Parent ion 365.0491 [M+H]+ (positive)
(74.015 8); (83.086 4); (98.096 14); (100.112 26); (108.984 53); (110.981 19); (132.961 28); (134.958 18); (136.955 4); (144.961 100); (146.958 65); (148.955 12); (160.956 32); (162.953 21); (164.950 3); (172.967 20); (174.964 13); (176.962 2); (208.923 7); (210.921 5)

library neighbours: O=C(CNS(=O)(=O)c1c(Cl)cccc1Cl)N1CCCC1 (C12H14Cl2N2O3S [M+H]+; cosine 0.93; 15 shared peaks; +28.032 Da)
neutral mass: 364.0415
formula: C14H18Cl2N2O3S
fragments: 208.923 C6H3Cl2O2S+, 144.961 C6H3Cl2+, 108.984 C6H2Cl+, 100.112 C6H14N+, 98.096 C6H12N+, 83.086 C6H11+, 74.015 C6H2+
smiles: O=C(CNS(=O)(=O)c1c(Cl)cccc1Cl)N1CCCCCC1
instrument: Bruker timsTOF Pro 2
collision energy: 60 eV
ccs: 176.2
